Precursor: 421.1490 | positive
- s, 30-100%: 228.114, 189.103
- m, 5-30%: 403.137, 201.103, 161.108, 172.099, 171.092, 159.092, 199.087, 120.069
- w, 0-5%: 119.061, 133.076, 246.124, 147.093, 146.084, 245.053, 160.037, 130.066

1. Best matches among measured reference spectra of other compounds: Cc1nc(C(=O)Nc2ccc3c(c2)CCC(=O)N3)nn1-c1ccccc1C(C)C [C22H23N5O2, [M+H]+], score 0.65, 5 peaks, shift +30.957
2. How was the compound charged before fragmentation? [M+H]+
3. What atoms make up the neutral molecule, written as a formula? C20H19F3N4O3
4. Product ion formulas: 403.137 C20H18F3N4O2+, 246.124 C13H16N3O2+, 199.087 C12H11N2O+, 172.099 C11H12N2+, 171.092 C11H11N2+, 159.092 C10H11N2+, 133.076 C8H9N2+
5. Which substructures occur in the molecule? amide, lactam, aniline nitrogen, benzene ring, aryl fluoride
6. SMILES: O=C(CNc1ccccc1N1CCCC1=O)NCC(=O)Nc1ccc(F)c(F)c1F
7. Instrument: Bruker timsTOF Pro 2
8. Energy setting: 40 eV
9. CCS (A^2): 203.2
